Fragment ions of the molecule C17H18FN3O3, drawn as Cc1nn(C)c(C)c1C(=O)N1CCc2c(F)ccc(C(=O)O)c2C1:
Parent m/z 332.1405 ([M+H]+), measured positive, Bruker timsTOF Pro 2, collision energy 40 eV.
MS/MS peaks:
strong (>30%): 137.0713 [C7H9N2O+]
medium (5-30%): 115.0544 [C9H7+] 133.0451 [C9H6F+] 135.0608 [C9H8F+] 160.0559 [C10H7FN+] 161.0399 [C10H6FO+] 178.0667 [C10H9FNO+] 179.0509 [C10H8FO2+] 222.0564 [C11H9FNO3+]
weak (<5%): 109.0450 [C7H6F+] 111.0918 [C6H11N2+] 123.0607 [C8H8F+] 151.0555 [C9H8FO+] 194.0611 [C10H9FNO2+]
Collision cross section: 174.5
